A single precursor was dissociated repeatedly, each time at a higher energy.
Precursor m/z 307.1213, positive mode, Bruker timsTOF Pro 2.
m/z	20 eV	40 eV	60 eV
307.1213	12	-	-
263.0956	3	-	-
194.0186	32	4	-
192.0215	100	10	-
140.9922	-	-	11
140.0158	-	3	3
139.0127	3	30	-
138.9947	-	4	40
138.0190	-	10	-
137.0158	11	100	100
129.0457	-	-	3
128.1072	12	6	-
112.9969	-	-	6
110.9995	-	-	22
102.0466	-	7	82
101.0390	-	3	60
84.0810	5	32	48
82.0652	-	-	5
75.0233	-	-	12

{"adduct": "[M+H]+", "formula": "C16H19ClN2O2", "smiles": "OCCCN(Cc1ncc(-c2ccc(Cl)cc2)o1)C1CC1"}
